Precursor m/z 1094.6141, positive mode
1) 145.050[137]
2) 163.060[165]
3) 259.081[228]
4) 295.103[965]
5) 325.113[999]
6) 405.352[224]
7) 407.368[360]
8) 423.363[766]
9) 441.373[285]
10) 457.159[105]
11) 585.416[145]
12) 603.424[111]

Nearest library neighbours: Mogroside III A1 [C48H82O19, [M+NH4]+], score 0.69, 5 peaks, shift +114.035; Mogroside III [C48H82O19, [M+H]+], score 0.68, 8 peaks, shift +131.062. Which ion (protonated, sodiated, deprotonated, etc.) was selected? [M+NH4]+. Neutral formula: C53H88O22. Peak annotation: 325.113 C12H21O10+, 295.103 C11H19O9+, 259.081 C11H15O7+. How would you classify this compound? Prenol lipids / Terpene glycosides. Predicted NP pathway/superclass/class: Terpenoids / Triterpenoids / Oleanane triterpenoids. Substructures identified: alcohol, glycoside. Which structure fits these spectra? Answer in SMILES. CC1(C)CCC2(COC3OC(CO)C(O)C(O)C3O)C(O)CC3(C)C(=CCC4C5(C)CCC(OC6OC(COC7OC(COC8OCC(O)C(O)C8O)C(O)C(O)C7O)C(O)C(O)C6O)C(C)(C)C5CCC43C)C2C1. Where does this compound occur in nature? Gymnema sylvestre. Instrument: Orbitrap ID-X. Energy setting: NCE 15%.
